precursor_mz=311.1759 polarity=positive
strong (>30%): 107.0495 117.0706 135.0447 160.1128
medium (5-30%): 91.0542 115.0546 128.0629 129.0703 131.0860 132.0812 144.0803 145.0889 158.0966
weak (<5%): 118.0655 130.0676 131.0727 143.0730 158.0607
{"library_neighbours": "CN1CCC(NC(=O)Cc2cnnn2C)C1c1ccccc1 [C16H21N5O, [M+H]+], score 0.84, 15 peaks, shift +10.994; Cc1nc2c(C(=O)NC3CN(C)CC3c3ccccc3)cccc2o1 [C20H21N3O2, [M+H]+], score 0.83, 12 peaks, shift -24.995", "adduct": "[M+H]+", "formula": "C19H22N2O2", "fragments": "160.1128 C11H14N+, 135.0447 C8H7O2+, 129.0703 C10H9+, 117.0706 C9H9+, 107.0495 C7H7O+", "diagnostic_ions": "91.0542 = benzyl/tropylium", "smiles": "CN1CCC(NCc2ccc(C(=O)O)cc2)C1c1ccccc1", "instrument": "Bruker timsTOF Pro 2", "collision_energy": "40 eV", "ccs": "176.2"}
